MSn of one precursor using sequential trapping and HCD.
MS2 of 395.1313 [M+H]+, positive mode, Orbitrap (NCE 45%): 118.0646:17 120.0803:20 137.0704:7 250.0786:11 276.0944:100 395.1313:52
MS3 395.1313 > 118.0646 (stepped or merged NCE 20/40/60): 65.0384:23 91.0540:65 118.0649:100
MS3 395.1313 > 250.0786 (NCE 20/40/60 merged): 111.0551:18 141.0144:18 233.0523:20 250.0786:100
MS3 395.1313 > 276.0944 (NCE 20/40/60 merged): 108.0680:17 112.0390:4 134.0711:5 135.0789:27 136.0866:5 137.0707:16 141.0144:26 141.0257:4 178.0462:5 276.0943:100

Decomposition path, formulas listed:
C21H17F2N4O2+ -(C13H9F2N3O2)-> C8H8N+
C21H17F2N4O2+ -(C9H7NO)-> C12H10F2N3O+
C21H17F2N4O2+ -(C7H5NO)-> C14H12F2N3O+
So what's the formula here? C21H16F2N4O2
SMILES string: O=C(Nc1ccc(N2CCN(c3ccccc3)C2=O)nc1)c1cc(F)cc(F)c1
What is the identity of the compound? 3,5-DIFLUORO-N-[6-(2-OXO-3-PHENYLIMIDAZOLIDIN-1-YL)PYRIDIN-3-YL]BENZAMIDE
